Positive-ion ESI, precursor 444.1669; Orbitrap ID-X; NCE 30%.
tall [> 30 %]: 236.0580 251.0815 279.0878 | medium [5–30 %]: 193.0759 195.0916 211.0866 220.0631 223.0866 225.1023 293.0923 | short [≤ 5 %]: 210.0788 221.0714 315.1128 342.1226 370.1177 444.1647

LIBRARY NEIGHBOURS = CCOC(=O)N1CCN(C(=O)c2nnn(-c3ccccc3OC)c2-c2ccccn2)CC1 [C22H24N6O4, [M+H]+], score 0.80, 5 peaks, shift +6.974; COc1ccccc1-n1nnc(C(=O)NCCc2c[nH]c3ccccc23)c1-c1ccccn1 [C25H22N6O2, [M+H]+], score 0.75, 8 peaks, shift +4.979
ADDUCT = [M+H]+
NEUTRAL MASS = 443.1594
FORMULA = C24H21N5O4
PRECURSOR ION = C24H22N5O4+
GROUPS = ester; amide; methoxy; benzene ring; pyridine
SMILES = CCOC(=O)c1cccc(NC(=O)c2nnn(-c3ccccc3OC)c2-c2ccccn2)c1
